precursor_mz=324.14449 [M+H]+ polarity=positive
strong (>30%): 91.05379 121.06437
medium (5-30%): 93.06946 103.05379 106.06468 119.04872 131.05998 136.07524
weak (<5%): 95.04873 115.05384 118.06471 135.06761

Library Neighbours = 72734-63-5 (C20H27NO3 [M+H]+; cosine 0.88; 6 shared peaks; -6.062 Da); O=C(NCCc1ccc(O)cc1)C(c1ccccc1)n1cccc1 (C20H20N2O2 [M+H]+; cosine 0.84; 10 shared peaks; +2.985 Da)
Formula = C17H17N5O2
Fragments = 136.07524 C8H10NO+; 121.06437 C8H9O+; 119.04872 C8H7O+; 106.06468 C7H8N+; 103.05379 C8H7+; 95.04873 C6H7O+; 93.06946 C7H9+; 91.05379 C7H7+
Diagnostic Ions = 91.05379 = benzyl/tropylium
Smiles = O=C(NCCc1ccc(O)cc1)C(c1ccccc1)n1cnnn1
Instrument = Orbitrap ID-X
Collision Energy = NCE 60
